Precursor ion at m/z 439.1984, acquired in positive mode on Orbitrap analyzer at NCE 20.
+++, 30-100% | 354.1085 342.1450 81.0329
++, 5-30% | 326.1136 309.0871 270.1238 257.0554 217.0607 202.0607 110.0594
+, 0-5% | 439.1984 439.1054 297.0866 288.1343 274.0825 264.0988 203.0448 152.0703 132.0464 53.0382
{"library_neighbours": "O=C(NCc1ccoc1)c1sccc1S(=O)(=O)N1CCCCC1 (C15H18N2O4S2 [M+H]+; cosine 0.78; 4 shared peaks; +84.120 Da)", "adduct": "[M+H]+", "neutral_mass": "438.1903", "candidate_formulas": "C23H26N4O5 (+1.8 ppm), C12H30F3N8O2PS (+2.1 ppm), C22H31ClN2O5 (-2.3 ppm), C19H34O9S (-2.8 ppm), C13H32FN4O9P (+4.6 ppm); 87 CHNOPSFCl formulas within 5 ppm", "formula": "C23H26N4O5", "fragments": "354.1085 C18H16N3O5+, 342.1450 C18H20N3O4+, 326.1136 C17H16N3O4+, 257.0554 C13H9N2O4+, 217.0607 C11H9N2O3+, 202.0607 C10H8N3O2+, 110.0594 C6H8NO+, 81.0329 C5H5O+", "groups": "amide, benzene ring, furan, pyrimidine", "smiles": "O=C(CCn1c(=O)c2ccccc2n(CC(=O)NC2CCCC2)c1=O)NCc1ccco1"}
